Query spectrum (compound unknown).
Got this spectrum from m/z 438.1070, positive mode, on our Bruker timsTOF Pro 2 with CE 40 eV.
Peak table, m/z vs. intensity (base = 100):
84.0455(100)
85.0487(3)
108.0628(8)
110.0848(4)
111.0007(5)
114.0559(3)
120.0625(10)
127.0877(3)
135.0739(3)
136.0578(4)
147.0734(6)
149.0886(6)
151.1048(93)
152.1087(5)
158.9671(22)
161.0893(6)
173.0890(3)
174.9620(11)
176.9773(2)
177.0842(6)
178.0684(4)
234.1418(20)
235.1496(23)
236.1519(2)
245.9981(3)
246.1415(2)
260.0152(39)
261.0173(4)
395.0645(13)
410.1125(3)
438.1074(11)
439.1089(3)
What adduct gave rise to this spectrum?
[M+H]+
Mass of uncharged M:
437.0988
Looking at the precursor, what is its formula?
C17H23ClF2N3O4S+
Annotated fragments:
395.0645 C15H18ClF2N2O4S+, 161.0893 C7H11F2N2+, 151.1048 C6H13F2N2+, 149.0886 C6H11F2N2+, 147.0734 C6H9F2N2+, 120.0625 C5H8F2N+, 108.0628 C4H8F2N+, 84.0455 C4H6NO+
What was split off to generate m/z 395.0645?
C2H5N
So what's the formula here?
C17H22ClF2N3O4S
How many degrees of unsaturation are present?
7
What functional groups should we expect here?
amide; tertiary amine; sulfonamide; benzene ring; piperazine; morpholine; aryl chloride
Tentative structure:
O=C(C1CN(S(=O)(=O)c2ccccc2Cl)CCO1)N1CCN(CC(F)F)CC1
